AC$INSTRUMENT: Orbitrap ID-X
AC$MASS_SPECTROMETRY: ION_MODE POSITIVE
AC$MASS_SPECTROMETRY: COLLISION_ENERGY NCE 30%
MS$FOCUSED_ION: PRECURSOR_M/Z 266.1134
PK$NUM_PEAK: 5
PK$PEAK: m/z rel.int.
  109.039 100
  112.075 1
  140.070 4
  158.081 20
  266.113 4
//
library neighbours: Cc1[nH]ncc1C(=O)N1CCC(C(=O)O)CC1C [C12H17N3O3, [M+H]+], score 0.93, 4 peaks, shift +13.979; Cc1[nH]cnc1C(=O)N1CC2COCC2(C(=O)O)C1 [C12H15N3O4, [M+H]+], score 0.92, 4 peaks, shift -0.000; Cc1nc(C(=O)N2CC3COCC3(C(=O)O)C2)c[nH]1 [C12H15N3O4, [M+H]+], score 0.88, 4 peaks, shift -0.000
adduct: [M+H]+
candidate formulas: C12H15N3O4 (-0.5 ppm), C13H16FN3S (+4.6 ppm), C9H16FN3O5 (-4.8 ppm); 7 CHNOPSFCl formulas within 5 ppm
formula: C12H15N3O4
fragments: 158.081 C7H12NO3+; 140.070 C7H10NO2+; 109.039 C5H5N2O+
smiles: Cc1[nH]ncc1C(=O)N1CC2COCC2(C(=O)O)C1
